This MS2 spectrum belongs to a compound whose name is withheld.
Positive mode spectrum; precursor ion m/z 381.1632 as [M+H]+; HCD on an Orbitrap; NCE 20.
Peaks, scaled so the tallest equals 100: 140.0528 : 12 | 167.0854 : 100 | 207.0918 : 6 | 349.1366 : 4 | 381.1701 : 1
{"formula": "C22H24N2O2S", "smiles": "c1(C(NC(=O)NCC(OC)c2ccc(C)s2)c2ccccc2)ccccc1"}
